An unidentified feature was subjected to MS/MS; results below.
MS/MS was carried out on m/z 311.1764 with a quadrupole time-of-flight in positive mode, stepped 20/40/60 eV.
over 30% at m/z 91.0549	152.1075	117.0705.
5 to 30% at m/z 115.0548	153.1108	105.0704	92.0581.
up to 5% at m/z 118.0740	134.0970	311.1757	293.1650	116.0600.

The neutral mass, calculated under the [M+H]+ assumption, is 311.1764 - 1.0073 = 310.1691 Da.
Considering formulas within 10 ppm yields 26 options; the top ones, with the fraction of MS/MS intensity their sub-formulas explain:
C16H23FN2O3 -0.5 ppm, 96%
C10H24FN6O2P +2.9 ppm, 69%
C19H22N2O2 +3.2 ppm, 96%
C16H26N2O2S -7.7 ppm, 96%
C12H19FN8O +8.2 ppm, 93%
Coverage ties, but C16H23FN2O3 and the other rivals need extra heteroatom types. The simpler C19H22N2O2 is right (+3.2 ppm; RDBE 10).
Going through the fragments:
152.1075 C9H14NO+, loss of C10H9NO
117.0705 C9H9+, loss of C10H14N2O2
115.0548 C9H7+, loss of C10H16N2O2
105.0704 C8H9+, loss of C11H14N2O2
91.0549 C7H7+, loss of C12H16N2O2; benzyl/tropylium
Observed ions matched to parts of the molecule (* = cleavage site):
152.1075 *NC(CO)Cc1ccccc1
117.0705 *C1Cc2ccccc2C1
115.0548 *C1Cc2ccccc2C1
91.0549 *Cc1ccccc1
The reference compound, O=C(NC(CO)Cc1ccccc1)NC1Cc2ccccc2C1, has the formula C19H22N2O2.
